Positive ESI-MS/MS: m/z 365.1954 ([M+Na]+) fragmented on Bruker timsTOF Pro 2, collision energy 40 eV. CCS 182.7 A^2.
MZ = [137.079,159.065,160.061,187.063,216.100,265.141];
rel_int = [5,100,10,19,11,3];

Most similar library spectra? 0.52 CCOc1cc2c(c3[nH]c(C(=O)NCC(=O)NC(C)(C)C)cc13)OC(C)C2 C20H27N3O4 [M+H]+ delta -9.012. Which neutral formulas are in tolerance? C19H26N4O2 (+1.8 ppm), C9H24F2N10O2 (+2.9 ppm), C11H30N6O4S (+3.7 ppm), C13H28F2N4O4 (-4.9 ppm); 34 CHNOPSFCl formulas within 10 ppm. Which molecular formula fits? C19H26N4O2. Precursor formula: C19H26N4NaO2+. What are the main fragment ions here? 216.100 C11H15NNaO2+; 159.065 C6H8N4Na+. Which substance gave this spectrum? 2-[2-methyl-5-(propan-2-yl)phenoxy]-1-{3-methyl-5H,6H,7H,8H-[1,2,4]triazolo[4,3-a]pyrazin-7-yl}propan-1-one. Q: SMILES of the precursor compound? Cc1ccc(C(C)C)cc1OC(C)C(=O)N1CCn2c(C)nnc2C1.
